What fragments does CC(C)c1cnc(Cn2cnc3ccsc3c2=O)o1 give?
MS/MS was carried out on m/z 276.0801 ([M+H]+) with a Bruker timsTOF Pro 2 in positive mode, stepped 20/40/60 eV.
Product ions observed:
276.0808 27 = C13H14N3O2S+
153.0127 30 = C6H5N2OS+
126.0018 2
124.0767 100 = C7H10NO+
96.0814 8 = C6H10N+
94.0657 7 = C6H8N+
82.0659 9 = C5H8N+
81.0579 5 = C5H7N+
80.0500 6 = C5H6N+
79.0549 3
77.0391 2
Collision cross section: 163.1
